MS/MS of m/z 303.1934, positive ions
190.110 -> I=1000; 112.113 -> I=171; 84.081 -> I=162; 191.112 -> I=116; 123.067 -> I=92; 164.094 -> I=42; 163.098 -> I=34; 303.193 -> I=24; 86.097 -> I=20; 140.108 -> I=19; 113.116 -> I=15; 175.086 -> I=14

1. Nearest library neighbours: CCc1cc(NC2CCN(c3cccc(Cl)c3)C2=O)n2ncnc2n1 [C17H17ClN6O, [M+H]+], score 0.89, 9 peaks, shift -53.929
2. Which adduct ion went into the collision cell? [M+H]+
3. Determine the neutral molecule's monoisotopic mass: 302.1855
4. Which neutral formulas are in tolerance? C17H25F3O (+1.2 ppm), C12H23FN6O2 (-1.7 ppm), C15H22N6O (+2.0 ppm), C17H28F2S (-6.1 ppm), C12H26N6OS (-9.1 ppm); 16 CHNOPSFCl formulas within 10 ppm
5. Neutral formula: C15H22N6O
6. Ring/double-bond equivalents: 8
7. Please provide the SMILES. CCc1cc(NC(C)C(=O)N2CCCCC2)n2ncnc2n1
8. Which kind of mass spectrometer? Bruker timsTOF Pro 2
9. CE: 40 eV
10. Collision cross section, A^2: 177.9
